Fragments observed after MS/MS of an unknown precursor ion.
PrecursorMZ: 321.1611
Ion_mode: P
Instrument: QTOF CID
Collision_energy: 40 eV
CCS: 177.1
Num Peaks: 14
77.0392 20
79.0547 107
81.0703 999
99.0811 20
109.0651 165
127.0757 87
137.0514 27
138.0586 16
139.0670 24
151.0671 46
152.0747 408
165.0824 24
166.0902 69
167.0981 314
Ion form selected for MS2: [M+H]+. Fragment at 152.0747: C8H9FN2+. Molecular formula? C17H21FN2O3. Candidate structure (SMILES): C1CN(C)c2cc(F)ccc2N1C(=O)C1CCC(C(=O)O)CC1. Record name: 4-(6-fluoro-4-methyl-1,2,3,4-tetrahydroquinoxaline-1-carbonyl)cyclohexane-1-carboxylic acid.
